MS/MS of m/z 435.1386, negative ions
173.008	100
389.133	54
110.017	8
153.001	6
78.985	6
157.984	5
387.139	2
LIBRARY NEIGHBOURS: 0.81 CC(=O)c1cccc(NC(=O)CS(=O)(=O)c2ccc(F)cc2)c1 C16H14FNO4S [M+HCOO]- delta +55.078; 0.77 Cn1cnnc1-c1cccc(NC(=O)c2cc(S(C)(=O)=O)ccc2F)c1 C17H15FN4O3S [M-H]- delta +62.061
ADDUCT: [M+HCOO]-
FORMULA: C20H23FN2O3S
NEUTRAL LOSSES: CH2O2 (formic acid from the adduct) to 389.133
SMILES: CS(=O)(=O)c1ccc(F)c(C(=O)NC2CCN(Cc3ccccc3)CC2)c1
INSTRUMENT: Bruker timsTOF Pro 2
COLLISION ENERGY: 20/40/60 eV combined
CCS: 205.7
